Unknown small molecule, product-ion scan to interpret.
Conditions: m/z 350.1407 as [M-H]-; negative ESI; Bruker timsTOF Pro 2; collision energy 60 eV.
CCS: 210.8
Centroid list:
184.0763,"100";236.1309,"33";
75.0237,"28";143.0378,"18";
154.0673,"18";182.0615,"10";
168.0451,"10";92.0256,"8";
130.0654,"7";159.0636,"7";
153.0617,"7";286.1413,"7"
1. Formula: C18H22FNO5
2. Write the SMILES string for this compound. O=C(O)c1ccc(C(=O)N2CCC(OCC3CCOC3)CC2)c(F)c1
